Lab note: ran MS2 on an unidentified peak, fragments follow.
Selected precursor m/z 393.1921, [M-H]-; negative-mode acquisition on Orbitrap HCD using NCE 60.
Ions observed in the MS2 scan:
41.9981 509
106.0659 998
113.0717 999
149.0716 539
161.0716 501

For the [M-H]- case the neutral comes to 393.1921 + 1.0073 = 394.1994 Da.
Taking C22H26N4O3 from the 39 candidates at 5 ppm (-2.8 ppm error, RDBE 12).
The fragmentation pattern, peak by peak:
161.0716 C9H9N2O-, loss of C13H16N2O2
149.0716 C8H9N2O-, loss of C14H16N2O2
113.0717 C5H9N2O-, loss of C17H16N2O2
106.0659 C7H8N-, loss of C15H17N3O3
41.9981 CNO-, loss of C21H25N3O2; cyanate
Substructures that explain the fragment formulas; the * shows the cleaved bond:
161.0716 *CCC(=O)NCc1cccnc1
149.0716 *CC(=O)NCc1cccnc1
113.0717 *NC(=O)C1CCCN1*
Compound: C(NC(=O)CCNC(=O)C1CCCN1C(=O)Cc1ccccc1)c1cccnc1; Formula: C22H26N4O3
